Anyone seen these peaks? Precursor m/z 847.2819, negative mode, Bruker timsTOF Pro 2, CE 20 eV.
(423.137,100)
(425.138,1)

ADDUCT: [2M-H]-
NEUTRAL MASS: 424.1457
FORMULA: C23H24N2O4S
